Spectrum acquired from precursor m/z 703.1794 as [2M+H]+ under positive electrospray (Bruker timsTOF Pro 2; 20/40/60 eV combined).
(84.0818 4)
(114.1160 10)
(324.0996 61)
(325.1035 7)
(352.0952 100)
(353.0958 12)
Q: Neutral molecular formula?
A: C13H16F3N3O3S
Q: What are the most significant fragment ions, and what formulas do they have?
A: 114.1160 C6H14N2+, 84.0818 C5H10N+
Q: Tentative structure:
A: CC(C)C1C(=O)NCCN1S(=O)(=O)c1ccc(C(F)(F)F)nc1
